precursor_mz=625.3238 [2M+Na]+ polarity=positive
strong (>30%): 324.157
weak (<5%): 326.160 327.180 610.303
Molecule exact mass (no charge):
301.1678
Neutral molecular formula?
C18H23NO3
Which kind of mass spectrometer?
Bruker timsTOF Pro 2
Which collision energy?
40 eV
CCS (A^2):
252.7
